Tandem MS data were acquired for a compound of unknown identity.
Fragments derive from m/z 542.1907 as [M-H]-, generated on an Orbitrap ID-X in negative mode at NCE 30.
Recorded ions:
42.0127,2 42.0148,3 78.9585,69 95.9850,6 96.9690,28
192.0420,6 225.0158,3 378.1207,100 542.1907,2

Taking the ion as [M-H]-, the neutral mass is 542.1907 + 1.0073 = 543.1980 Da.
5 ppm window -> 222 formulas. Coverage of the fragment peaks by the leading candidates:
C23H34N3O10P -0.4 ppm, 98%
C24H33ClF2N5O3P +0.4 ppm, 85%
C15H38N5O12PS +0.8 ppm, 94%
C26H39ClNO5PS +0.9 ppm, 98%
C17H35FN9O4PS2 +0.9 ppm, 98%
Tied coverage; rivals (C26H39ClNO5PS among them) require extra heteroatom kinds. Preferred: C23H34N3O10P, -0.4 ppm, RDBE 9.
Assign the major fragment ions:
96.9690 H2O4P-, loss of C23H31N3O6; dihydrogen phosphate
95.9850 H3NO3P-, loss of C23H30N2O7
78.9585 O3P-, loss of C23H33N3O7; metaphosphate
Substructures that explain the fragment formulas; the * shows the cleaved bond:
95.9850 *NP(=O)(O)O*
78.9585 *OP(*)(=O)O
Solution: phosphoramidon (C23H34N3O10P), SMILES O=C(NC(Cc1c[nH]c2ccccc12)C(=O)O)C(CC(C)C)NP(=O)(O)OC1OC(C)C(O)C(O)C1O.
Chemotaxonomic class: Carboxylic acids and derivatives / Amino acids, peptides, and analogues
